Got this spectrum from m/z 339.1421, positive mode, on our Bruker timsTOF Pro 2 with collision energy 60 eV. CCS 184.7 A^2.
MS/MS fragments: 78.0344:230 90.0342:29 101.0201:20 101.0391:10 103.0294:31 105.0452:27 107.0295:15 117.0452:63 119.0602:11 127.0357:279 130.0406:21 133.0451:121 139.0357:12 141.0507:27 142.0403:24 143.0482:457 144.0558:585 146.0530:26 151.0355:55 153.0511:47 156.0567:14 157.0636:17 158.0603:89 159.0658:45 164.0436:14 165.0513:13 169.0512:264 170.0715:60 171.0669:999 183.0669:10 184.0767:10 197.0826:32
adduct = [M+H]+
neutral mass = 338.1343
precursor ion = C19H17F2N4+
fragments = 171.0669 C9H7N4+; 169.0512 C9H5N4+; 144.0558 C8H6N3+; 143.0482 C8H5N3+; 127.0357 C7H5F2+
formula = C19H16F2N4
rdbe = 13
groups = aniline nitrogen; nitrile; benzene ring; pyridine; piperidine; imidazole; aryl fluoride
smiles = N#Cc1c(N2CCC(c3ccc(F)c(F)c3)CC2)nc2ccccn12
name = 2-[4-(3,4-difluorophenyl)piperidin-1-yl]imidazo[1,2-a]pyridine-3-carbonitrile
